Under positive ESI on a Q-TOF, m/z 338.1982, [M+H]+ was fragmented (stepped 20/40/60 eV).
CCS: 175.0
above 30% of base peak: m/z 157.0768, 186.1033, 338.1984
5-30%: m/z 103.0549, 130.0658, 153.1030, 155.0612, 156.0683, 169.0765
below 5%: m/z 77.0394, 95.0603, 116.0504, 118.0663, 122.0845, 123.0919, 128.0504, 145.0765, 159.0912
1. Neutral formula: C19H23N5O
2. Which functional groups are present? secondary amine; benzene ring; imidazole; pyrazole
3. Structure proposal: c1cnn(C)c1C1OCCC1CNCc1ccccc1-n1ccnc1
